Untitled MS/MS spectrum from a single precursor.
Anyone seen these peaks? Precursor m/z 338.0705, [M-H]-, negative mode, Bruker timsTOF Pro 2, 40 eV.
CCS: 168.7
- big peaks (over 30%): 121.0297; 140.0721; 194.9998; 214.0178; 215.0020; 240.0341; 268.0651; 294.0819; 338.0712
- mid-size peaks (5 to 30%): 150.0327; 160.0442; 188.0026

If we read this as [M-H]-, the neutral should be 338.0705 + 1.0073 = 339.0778 Da.
Neutral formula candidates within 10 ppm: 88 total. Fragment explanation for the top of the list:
C15H17NO6S +0.3 ppm, 100%
C17H14N3O3P +1.5 ppm, 100%
C12H15F2NO8 +3.5 ppm, 100%
Coverage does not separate C15H17NO6S from C17H14N3O3P; the formula is C15H17NO6S (+0.3 ppm, RDBE 8).
Annotated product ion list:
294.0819 C14H16NO4S-, loss of carbon dioxide (CO2)
268.0651 C12H14NO4S-, loss of C3H2O2
240.0341 C10H10NO4S-, loss of C5H6O2
214.0178 C8H8NO4S-, loss of C7H8O2
194.9998 C8H5NO3S-, loss of C7H11O3
140.0721 C7H10NO2-, loss of C8H6O4S
121.0297 C7H5O2-, loss of C8H11NO4S
Substructure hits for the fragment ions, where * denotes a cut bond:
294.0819 *C1CC2CCC1N2S(=O)(=O)c1cccc2c1OCCO2
268.0651 *C1CCC(*)N1S(=O)(=O)c1cccc2c1OCCO2
214.0178 *N(*)S(=O)(=O)c1cccc2c1OCCO2
140.0721 *N1C2CCC1C(C(=O)O)C2
The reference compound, O=S(=O)(c1cccc2c1OCCO2)N1C2CCC1C(C(=O)O)C2, has the formula C15H17NO6S.
